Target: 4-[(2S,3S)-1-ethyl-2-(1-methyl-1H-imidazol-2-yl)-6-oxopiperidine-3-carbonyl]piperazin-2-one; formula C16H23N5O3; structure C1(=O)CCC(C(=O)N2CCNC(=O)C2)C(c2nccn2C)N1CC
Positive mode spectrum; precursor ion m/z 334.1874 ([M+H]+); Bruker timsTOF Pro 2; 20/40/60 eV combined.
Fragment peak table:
99.0555 23 C4H7N2O+
133.0765 54 C8H9N2+
152.0712 28 C8H10NO2+
161.0715 42 C9H9N2O+
189.0664 51 C10H9N2O2+
234.1242 100 C12H16N3O2+
289.1294 32 C14H17N4O3+
334.1875 92 C16H24N5O3+
CCS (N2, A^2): 173.3
